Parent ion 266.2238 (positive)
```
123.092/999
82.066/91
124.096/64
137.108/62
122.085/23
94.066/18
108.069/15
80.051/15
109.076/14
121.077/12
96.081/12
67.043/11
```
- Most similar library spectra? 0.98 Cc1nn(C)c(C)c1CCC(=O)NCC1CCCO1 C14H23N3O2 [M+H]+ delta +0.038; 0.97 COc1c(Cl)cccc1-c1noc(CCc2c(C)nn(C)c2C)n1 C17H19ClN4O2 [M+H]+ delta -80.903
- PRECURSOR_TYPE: [M+H]+
- Which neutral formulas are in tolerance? C12H28FN3O2 (-0.1 ppm), C15H27N3O (+4.2 ppm)
- Formula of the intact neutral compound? C15H27N3O
- Fragmentation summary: 137.108 C8H13N2+, 123.092 C7H11N2+, 82.066 C5H8N+
- Proposed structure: CCCN(CCC)C(=O)CCc1c(C)nn(C)c1C
- Instrument: Bruker timsTOF Pro 2
- CE: 60 eV
